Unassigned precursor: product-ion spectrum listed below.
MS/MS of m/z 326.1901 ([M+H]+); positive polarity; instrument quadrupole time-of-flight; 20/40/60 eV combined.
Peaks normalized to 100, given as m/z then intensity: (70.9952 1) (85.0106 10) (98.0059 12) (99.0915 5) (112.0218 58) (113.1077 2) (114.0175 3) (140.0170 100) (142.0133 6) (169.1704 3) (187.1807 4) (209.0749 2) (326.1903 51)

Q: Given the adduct [M+H]+, what is the neutral mass? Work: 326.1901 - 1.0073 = 325.1828 Da.
Candidates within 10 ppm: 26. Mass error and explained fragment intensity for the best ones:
C16H27N3O2S +1.3 ppm, 95%
C11H28ClN7S +3.9 ppm, 59%
C14H26F3N3S +8.8 ppm, 44%
C12H23N9S +9.6 ppm, 44%
C11H25F2N7S -9.8 ppm, 44%
Best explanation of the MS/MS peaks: C16H27N3O2S (+1.3 ppm, RDBE 5).
Fragments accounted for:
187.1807 C10H23N2O+, loss of C6H5NOS
140.0170 C6H6NOS+, loss of C10H22N2O
112.0218 C5H6NS+, loss of C11H22N2O2
99.0915 C5H11N2+, loss of C11H17NO2S
98.0059 C4H4NS+, loss of C12H24N2O2
We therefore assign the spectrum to CC(C)(C)C(O)CN1CCN(C(=O)CCc2cscn2)CC1, a compound of formula C16H27N3O2S.
